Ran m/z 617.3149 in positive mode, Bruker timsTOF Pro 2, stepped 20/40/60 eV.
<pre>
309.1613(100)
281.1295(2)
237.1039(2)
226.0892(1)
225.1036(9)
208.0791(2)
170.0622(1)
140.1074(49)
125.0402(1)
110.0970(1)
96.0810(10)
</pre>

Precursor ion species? [2M+H]+. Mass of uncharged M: 308.1536. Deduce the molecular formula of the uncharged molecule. C16H21FN2O3. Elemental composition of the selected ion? C32H43F2N4O6+. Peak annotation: 309.1613 C16H22FN2O3+, 140.1074 C8H14NO+, 96.0810 C6H10N+. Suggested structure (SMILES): O1CCC(NC2CN(C(=O)COc3ccccc3F)C2)CC1.
